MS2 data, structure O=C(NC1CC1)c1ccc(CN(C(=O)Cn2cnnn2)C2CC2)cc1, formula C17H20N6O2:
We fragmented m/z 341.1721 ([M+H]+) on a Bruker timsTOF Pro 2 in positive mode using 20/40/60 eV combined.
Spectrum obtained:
90.0466	21
103.0547	12
116.0495	13
117.0574	10
118.0416	21
118.0663	20
127.0550	10
128.0626	21
129.0700	34
130.0678	17
131.0498	17
131.0723	11
145.0890	37
146.0964	34
174.0925	17
189.0667	16
228.1141	10
256.1084	35
284.1153	100
341.1725	10
